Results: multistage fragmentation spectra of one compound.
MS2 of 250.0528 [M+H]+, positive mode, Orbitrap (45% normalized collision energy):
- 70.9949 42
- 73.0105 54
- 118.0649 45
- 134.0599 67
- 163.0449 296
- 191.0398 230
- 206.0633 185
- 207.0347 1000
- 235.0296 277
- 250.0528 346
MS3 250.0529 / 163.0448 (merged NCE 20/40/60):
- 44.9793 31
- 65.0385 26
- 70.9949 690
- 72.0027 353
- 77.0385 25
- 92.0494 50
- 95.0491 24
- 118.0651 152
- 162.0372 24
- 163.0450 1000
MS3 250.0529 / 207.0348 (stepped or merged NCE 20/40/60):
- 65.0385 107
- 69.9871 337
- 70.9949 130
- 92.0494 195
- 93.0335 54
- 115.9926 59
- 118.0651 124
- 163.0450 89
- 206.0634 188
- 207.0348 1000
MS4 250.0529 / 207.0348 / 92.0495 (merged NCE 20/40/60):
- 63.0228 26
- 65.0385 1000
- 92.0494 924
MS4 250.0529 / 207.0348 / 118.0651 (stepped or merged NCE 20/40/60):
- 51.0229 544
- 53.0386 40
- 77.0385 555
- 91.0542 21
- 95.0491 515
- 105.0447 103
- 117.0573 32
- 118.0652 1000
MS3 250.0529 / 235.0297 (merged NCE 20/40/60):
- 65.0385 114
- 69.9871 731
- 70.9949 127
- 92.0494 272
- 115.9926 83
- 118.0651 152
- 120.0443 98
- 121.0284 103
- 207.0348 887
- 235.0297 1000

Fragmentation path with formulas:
C12H12NO3S+, minus C3H3O3 gives C9H9NS+
C12H12NO3S+, minus C2H3O gives C10H9NO2S+
C12H12NO3S+, minus CH3 gives C11H9NO3S+
- What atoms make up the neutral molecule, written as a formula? C12H11NO3S
- Proposed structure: COc1cccc(-c2nc(C)c(C(=O)O)s2)c1
